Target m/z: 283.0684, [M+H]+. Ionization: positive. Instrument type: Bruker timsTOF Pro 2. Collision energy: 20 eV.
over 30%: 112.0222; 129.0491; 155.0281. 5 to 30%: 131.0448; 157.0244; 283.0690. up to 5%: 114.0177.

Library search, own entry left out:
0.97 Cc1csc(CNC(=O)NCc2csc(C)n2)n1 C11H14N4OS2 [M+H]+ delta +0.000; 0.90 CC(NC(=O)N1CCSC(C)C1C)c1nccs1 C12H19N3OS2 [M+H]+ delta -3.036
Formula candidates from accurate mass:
C18H12ClF (-0.1 ppm), C11H14N4OS2 (+0.8 ppm), C16H8F2N2O (+2.3 ppm), C6H14F4N4S2 (+5.4 ppm), C10H10F4N2O3 (-5.8 ppm); 45 CHNOPSFCl formulas within 10 ppm
Q: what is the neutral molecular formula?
C11H14N4OS2
Precursor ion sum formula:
C11H15N4OS2+
Key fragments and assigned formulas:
155.0281 C6H7N2OS+, 129.0491 C5H9N2S+, 112.0222 C5H6NS+
Ring/double-bond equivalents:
7
Present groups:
urea, thiazole
Structure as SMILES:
Cc1csc(CNC(=O)NCc2nc(C)cs2)n1
